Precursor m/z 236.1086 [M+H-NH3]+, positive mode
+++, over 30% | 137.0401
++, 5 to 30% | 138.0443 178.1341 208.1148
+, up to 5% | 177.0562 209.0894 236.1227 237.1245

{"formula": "C13H17FN2O2", "precursor_ion": "C13H15FNO2+", "fragments": "208.1148 C12H15FNO+, 137.0401 C8H6FO+", "smiles": "Cc1cc(F)cc(C(=O)NC(C(N)=O)C(C)C)c1", "instrument": "Bruker timsTOF Pro 2", "collision_energy": "20 eV"}
